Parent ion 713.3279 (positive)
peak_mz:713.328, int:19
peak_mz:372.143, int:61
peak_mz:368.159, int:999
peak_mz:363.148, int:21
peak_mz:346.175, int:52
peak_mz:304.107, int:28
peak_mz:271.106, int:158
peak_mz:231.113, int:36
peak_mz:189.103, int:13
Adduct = [2M+Na]+
Formula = C18H23N3O4
Smiles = CCCn1c(=O)n(CCC(=O)N2CCCC2C(=O)O)c2ccccc21
Name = (2R)-1-[3-(2-oxo-3-propyl-2,3-dihydro-1H-1,3-benzodiazol-1-yl)propanoyl]pyrrolidine-2-carboxylic acid
Instrument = Bruker timsTOF Pro 2
Collision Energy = 20/40/60 eV combined
Ccs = 257.2
